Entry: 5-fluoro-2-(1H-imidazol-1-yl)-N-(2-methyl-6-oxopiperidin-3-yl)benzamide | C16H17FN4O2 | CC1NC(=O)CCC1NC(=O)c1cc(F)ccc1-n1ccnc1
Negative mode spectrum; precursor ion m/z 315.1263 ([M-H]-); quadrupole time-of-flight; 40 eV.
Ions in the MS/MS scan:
Product m/z	RA %	Ion
161.0524	100	C9H6FN2-
110.0413	77	C6H5FN-
134.0409	18	C8H5FN-
CCS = 171.2
